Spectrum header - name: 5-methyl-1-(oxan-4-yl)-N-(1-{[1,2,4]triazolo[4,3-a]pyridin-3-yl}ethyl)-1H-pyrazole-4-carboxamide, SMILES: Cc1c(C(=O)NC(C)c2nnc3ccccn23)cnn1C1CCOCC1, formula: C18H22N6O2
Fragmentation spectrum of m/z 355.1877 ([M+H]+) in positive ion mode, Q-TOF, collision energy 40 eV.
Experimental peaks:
120.056:100[C6H6N3+] 193.098:64[C10H13N2O2+] 109.040:51[C5H5N2O+] 146.072:24[C8H8N3+] 93.045:6[C5H5N2+] 163.095:4 271.131:3[C13H15N6O+]
Ion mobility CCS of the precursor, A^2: 195.1
